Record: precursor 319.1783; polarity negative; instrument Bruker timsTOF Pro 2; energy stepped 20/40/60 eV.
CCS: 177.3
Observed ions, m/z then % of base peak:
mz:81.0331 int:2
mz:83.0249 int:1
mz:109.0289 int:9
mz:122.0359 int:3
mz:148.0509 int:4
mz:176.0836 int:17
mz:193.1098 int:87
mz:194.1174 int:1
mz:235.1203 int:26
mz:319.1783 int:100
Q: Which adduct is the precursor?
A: [M-H]-
Q: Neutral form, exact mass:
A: 320.1848
Q: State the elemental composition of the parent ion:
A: C16H23N4O3-
Q: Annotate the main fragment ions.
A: 235.1203 C11H15N4O2-, 193.1098 C9H13N4O-, 176.0836 C9H10N3O-
Q: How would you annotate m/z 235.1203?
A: C11H15N4O2-
Q: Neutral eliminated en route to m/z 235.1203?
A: C5H8O
Q: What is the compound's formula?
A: C16H24N4O3
Q: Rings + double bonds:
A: 7
Q: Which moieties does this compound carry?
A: amide, alcohol, piperidine
Q: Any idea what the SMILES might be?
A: O=C(CC1(O)CCCC1)NC1CCCN(c2ncc[nH]c2=O)C1
Q: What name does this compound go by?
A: 2-(1-hydroxycyclopentyl)-N-[1-(3-oxo-3,4-dihydropyrazin-2-yl)piperidin-3-yl]acetamide
